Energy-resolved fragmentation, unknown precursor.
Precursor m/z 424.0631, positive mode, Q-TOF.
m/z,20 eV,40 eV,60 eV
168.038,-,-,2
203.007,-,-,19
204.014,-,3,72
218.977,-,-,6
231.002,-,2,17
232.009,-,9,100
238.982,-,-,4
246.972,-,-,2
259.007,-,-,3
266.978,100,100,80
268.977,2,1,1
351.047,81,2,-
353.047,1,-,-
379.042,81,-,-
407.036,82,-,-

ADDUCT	[M+H]+
FORMULA	C19H16Cl2FN3O3
NAME	2-(4-{3',4'-dichloro-5-fluoro-[1,1'-biphenyl]-2-carbonyl}-2-oxopiperazin-1-yl)acetamide
SMILES	NC(=O)CN1CCN(C(=O)c2ccc(F)cc2-c2ccc(Cl)c(Cl)c2)CC1=O
